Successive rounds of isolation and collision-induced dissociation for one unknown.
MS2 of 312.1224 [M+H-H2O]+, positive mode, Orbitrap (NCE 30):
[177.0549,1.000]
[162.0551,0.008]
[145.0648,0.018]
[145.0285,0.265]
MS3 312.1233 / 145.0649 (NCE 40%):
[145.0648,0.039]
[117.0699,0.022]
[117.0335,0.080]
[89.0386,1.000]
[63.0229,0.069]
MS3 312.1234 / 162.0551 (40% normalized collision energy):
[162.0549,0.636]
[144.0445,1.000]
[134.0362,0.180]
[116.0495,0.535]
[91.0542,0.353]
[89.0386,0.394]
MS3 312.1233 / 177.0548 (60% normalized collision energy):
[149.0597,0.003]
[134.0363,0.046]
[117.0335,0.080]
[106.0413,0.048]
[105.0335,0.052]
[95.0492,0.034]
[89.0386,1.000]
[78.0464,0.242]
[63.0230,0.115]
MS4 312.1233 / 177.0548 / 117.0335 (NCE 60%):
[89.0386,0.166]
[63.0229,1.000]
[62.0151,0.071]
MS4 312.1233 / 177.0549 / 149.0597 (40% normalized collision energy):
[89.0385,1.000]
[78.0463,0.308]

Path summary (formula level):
C18H18NO4+, minus C8H9NO3 gives C10H9O+
C18H18NO4+, minus C9H10O2 gives C9H8NO2+
C18H18NO4+, minus C8H9NO gives C10H9O3+, minus C2H4O2 gives C8H5O+
C18H18NO4+, minus C8H9NO gives C10H9O3+, minus CO gives C9H9O2+
Q: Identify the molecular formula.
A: C18H19NO5
Q: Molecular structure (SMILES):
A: COc1cc(C=CC(=O)NCC(O)c2ccc(O)cc2)ccc1O
Q: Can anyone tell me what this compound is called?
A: N-trans-Feruloyloctopamine
Q: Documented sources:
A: Solanum melongena, Caroxylon tetrandrum, Solanum tuberosum, Antidesma pentandrum and 1 more
